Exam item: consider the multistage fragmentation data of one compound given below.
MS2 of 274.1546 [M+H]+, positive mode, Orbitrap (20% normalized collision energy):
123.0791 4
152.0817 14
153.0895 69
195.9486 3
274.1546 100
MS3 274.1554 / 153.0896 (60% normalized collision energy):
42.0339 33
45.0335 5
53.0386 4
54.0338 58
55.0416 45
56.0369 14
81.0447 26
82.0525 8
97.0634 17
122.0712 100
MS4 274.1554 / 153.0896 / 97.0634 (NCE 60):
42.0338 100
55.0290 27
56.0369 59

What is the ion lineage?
C15H20N3O2+, minus C8H9O gives C7H11N3O+, minus C3H4O gives C4H7N3+
1. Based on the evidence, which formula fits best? C15H19N3O2
2. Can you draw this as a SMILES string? CCc1ccccc1OCc1nnc2n1CCOCC2
